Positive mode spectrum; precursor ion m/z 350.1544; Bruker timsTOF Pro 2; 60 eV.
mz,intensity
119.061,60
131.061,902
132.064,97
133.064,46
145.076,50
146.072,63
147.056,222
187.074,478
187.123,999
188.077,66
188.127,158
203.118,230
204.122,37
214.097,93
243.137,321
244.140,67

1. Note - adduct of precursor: [M+H]+
2. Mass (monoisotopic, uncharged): 349.1460
3. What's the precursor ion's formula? C17H24N3O3S+
4. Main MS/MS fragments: 214.097 C12H12N3O+, 147.056 C8H7N2O+, 146.072 C8H8N3+, 145.076 C9H9N2+, 131.061 C8H7N2+, 119.061 C7H7N2+
5. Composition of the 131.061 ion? C8H7N2+
6. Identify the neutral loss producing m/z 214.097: C5H12O2S
7. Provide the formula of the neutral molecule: C17H23N3O3S
8. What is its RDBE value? 8
9. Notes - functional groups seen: sulfone; aniline nitrogen; benzene ring; piperidine
10. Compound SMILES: CS(=O)(=O)CCCc1nc(-c2ccc(N3CCCCC3)cc2)no1
